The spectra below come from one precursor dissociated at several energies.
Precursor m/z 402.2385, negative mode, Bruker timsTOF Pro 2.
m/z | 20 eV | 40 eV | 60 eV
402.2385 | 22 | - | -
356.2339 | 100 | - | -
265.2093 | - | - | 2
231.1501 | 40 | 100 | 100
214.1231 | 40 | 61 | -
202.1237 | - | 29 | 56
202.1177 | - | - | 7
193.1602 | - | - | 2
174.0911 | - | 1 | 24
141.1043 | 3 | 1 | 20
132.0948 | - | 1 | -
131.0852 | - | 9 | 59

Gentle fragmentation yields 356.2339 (C21H30N3O2-) as the main ion, while stronger fragmentation makes 231.1501 (C14H19N2O-) the main ion.
Question: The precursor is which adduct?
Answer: [M+HCOO]-
Question: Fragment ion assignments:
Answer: 356.2339 C21H30N3O2-, 231.1501 C14H19N2O-, 214.1231 C14H16NO-, 202.1237 C13H16NO-, 174.0911 C11H12NO-, 141.1043 C7H13N2O-, 131.0852 C10H11-
Question: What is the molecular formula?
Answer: C21H31N3O2
Question: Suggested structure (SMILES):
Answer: O=C(CCNC(=O)NC1CCCCC1)NCC1(c2ccccc2)CCC1
